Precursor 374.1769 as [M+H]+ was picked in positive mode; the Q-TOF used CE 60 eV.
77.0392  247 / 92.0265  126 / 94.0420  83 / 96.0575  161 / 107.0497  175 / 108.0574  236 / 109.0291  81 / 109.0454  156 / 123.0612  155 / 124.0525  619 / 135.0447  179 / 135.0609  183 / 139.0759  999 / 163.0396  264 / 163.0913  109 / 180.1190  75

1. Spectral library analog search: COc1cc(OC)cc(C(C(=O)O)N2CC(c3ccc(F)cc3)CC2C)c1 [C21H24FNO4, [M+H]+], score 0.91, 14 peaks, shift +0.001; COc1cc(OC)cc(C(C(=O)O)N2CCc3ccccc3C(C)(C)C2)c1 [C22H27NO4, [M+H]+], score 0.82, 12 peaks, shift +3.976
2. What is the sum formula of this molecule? C21H24FNO4
3. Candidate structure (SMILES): COc1cc(OC)cc(C(C(=O)O)N2CCc3ccc(F)cc3C(C)C2)c1
